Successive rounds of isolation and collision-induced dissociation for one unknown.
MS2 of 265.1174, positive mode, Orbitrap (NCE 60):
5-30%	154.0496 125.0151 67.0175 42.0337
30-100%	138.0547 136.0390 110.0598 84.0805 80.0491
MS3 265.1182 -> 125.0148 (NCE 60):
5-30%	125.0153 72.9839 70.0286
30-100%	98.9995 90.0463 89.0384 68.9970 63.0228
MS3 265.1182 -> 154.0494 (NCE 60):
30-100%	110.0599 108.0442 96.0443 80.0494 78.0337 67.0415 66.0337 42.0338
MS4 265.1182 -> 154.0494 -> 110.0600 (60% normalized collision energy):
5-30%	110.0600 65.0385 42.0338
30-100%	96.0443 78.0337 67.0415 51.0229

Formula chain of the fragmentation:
C13H17N2O4+ -(C6H9NO)-> C7H8NO3+ -(CO2)-> C6H8NO+
1. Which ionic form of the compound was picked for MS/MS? [M+H]+
2. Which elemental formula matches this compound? C13H16N2O4
3. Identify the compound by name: 1-(1-methyl-2-oxo-1,2-dihydropyridine-4-carbonyl)piperidine-2-carboxylic acid
4. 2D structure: Cn1ccc(C(=O)N2CCCCC2C(=O)O)cc1=O
